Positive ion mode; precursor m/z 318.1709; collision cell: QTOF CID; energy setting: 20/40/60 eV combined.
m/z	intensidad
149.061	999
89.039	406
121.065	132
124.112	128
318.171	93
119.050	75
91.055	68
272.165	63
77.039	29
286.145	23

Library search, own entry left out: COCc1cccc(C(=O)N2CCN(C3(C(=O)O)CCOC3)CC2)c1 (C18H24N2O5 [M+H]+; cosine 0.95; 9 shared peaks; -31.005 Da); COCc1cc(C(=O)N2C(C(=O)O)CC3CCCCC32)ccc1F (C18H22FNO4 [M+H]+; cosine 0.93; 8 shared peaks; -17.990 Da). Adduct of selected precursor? [M+H]+. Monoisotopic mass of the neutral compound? 317.1627. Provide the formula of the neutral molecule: C18H23NO4. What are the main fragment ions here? 149.061 C9H9O2+; 121.065 C8H9O+; 89.039 C7H5+. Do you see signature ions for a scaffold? 91.055 = benzyl/tropylium, 77.039 = phenyl. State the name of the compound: 1-[3-(methoxymethyl)benzoyl]-octahydro-1H-indole-2-carboxylic acid. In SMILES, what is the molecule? COCc1cccc(C(=O)N2C(C(=O)O)CC3CCCCC32)c1.
